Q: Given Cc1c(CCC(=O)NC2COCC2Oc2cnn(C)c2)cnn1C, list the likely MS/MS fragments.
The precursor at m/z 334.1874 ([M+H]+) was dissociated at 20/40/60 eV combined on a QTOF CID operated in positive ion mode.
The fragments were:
S (>30%): 334.1876 [C16H24N5O3+]	109.0769 [C6H9N2+]	151.0876 [C8H11N2O+] | M (5-30%): 184.1092 [C8H14N3O2+]	123.0927 [C7H11N2+] | W (<5%): 167.0826 [C8H11N2O2+]	99.0560 [C4H7N2O+]	97.0777 [C5H9N2+]	82.0656 [C5H8N+]
